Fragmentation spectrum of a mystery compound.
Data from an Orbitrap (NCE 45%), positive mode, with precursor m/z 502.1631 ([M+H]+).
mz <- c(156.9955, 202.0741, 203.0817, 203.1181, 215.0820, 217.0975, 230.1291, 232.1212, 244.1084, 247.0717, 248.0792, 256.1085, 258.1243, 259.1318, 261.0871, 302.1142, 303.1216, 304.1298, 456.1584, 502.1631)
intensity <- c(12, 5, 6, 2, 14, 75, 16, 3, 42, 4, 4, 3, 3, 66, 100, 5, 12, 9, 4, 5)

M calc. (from [M+H]+): 502.1631 - 1.0073 = 501.1558 Da
Accurate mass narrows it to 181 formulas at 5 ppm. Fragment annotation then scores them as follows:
C21H25ClN9O2P +0.2 ppm, 100%
C18H28N7O6PS -0.2 ppm, 100%
C25H28FN3O3S2 +0.4 ppm, 100%
C24H27N3O7S -2.3 ppm, 100%
Parsimony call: C24H27N3O7S (-2.3 ppm, RDBE 13) beats C21H25ClN9O2P, which covers the fragments equally but needs more heteroatom kinds.
Consistent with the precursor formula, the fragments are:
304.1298 C15H18N3O4+, loss of C9H10O3S
302.1142 C15H16N3O4+, loss of C9H12O3S
261.0871 C13H13N2O4+, loss of C11H15NO3S
244.1084 C13H14N3O2+, loss of C11H14O5S
230.1291 C13H16N3O+, loss of C11H12O6S
217.0975 C12H13N2O2+, loss of C12H15NO5S
215.0820 C12H11N2O2+, loss of C12H17NO5S
203.0817 C11H11N2O2+, loss of C13H17NO5S
156.9955 C6H5O3S+, loss of C18H23N3O4
Final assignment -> Asapiprant, C24H27N3O7S, CC(C)Oc1ccc(S(=O)(=O)N2CCN(c3ccc(-c4ncco4)c(OCC(=O)O)c3)CC2)cc1
